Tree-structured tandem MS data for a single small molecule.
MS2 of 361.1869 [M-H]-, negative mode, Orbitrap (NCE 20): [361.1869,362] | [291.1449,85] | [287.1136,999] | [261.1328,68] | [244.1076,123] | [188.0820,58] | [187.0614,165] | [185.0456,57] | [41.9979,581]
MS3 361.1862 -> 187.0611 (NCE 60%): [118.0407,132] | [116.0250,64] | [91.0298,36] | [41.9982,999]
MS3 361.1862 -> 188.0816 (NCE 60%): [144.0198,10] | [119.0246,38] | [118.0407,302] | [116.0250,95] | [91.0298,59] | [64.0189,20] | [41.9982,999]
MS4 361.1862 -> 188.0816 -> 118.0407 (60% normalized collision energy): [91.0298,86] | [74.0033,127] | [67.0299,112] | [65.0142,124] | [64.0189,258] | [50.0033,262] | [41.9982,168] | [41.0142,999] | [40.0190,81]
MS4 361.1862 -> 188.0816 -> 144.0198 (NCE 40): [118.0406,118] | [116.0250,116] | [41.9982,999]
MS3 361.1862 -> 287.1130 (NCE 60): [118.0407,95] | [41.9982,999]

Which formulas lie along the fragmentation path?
C18H25N4O4- -(C9H18O3)-> C9H7N4O-
C18H25N4O4- -(C8H15NO3)-> C10H10N3O- -(C4H6O)-> C6H4N3-
C18H25N4O4- -(C8H15NO3)-> C10H10N3O- -(C3H8)-> C7H2N3O-
C18H25N4O4- -(C4H10O)-> C14H15N4O3-
1. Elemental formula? C18H26N4O4
2. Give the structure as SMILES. CC(C)C(=O)Nc1ncccc1C(=O)NC1CN(C(=O)OC(C)(C)C)C1
